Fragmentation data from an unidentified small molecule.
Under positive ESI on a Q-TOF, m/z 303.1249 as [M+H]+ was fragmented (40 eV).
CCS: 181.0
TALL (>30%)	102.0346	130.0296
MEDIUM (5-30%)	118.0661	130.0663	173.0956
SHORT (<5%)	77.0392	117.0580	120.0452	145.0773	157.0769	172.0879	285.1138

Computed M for [M+H]+: 303.1249 - 1.0073 = 302.1176
Considering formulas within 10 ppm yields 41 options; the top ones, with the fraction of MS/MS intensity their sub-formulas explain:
C15H15FN4O2 -0.9 ppm, 98%
C18H14N4O +2.9 ppm, 100%
C8H12F2N10O +4.2 ppm, 100%
C15H18N4OS -8.3 ppm, 98%
Fragment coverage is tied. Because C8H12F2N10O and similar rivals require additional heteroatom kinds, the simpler C18H14N4O is chosen (+2.9 ppm; RDBE 14).
Interpretation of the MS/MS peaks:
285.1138 C18H13N4+, loss of water (H2O)
157.0769 C10H9N2+, loss of C8H6N2O
130.0296 C8H4NO+, loss of C10H11N3
102.0346 C7H4N+, loss of C11H11N3O
77.0392 C6H5+, loss of C12H10N4O; phenyl
Fragment-to-structure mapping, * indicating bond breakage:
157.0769 *c1cnn(-c2ccccc2)c1C
130.0296 *C(=O)c1ccc(C#N)cc1
102.0346 *c1ccc(C#N)cc1
77.0392 *c1ccccc1
Final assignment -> 4-cyano-N-(5-methyl-1-phenyl-1H-pyrazol-4-yl)benzamide, C18H14N4O, c1cc(C#N)ccc1C(=O)Nc1cnn(-c2ccccc2)c1C
